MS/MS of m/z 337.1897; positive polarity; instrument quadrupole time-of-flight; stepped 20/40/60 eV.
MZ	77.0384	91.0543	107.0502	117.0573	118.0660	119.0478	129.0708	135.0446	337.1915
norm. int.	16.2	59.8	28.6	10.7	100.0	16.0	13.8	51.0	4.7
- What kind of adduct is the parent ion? [M+H]+
- Elemental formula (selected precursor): C21H25N2O2+
- Which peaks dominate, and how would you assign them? 135.0446 C8H7O2+; 129.0708 C10H9+; 119.0478 C8H7O+; 118.0660 C8H8N+; 117.0573 C8H7N+; 107.0502 C7H7O+; 91.0543 C7H7+; 77.0384 C6H5+
- Interpret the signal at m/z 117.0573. C8H7N+
- Diagnostic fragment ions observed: 91.0543 = benzyl/tropylium; 77.0384 = phenyl
- Deduce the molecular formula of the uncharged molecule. C21H24N2O2
- Substructures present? ester, tertiary amine, benzene ring, pyridine, piperidine
- What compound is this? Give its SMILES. O=C(OC1CCc2cccnc21)c1ccc(CN2CCCCC2)cc1
